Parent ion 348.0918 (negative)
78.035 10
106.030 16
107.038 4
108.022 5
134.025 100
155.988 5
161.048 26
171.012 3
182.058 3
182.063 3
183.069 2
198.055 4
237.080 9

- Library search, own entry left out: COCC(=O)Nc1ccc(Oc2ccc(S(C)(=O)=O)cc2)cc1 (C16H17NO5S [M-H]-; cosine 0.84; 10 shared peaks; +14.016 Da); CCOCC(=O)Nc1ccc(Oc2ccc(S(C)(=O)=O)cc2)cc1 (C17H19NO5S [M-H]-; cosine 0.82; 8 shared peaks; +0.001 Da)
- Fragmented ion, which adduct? [M-H]-
- What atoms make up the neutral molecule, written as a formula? C17H19NO5S
- Which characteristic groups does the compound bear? amide; sulfone; methoxy; benzene ring
- Proposed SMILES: COC(C)C(=O)Nc1ccc(Oc2ccc(S(C)(=O)=O)cc2)cc1
- Compound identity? N-[4-(4-methanesulfonylphenoxy)phenyl]-2-methoxypropanamide
- Which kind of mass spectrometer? Bruker timsTOF Pro 2
- Collision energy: 60 eV
- Collision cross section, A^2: 193.7
